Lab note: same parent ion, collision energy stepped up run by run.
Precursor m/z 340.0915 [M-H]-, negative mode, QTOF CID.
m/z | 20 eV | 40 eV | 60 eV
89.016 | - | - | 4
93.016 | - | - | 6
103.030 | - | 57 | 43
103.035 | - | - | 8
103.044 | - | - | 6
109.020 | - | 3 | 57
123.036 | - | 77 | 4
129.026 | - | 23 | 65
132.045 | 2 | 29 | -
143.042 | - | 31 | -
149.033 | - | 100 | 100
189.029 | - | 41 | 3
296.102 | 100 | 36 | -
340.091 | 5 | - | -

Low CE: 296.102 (C14H13F3N3O-) most intense. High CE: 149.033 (C5H4F3N2-) most intense.
Peak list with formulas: 296.102 C14H13F3N3O-; 189.029 C7H4F3N2O-; 149.033 C5H4F3N2-; 143.042 C6H5F2N2-; 132.045 C8H6NO-; 129.026 C5H3F2N2-; 123.036 C6H4FN2-; 109.020 C5H2FN2-. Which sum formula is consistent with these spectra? C15H14F3N3O3. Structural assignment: Cc1cn(CC(=O)Nc2cccc(CC(=O)O)c2)nc1C(F)(F)F.
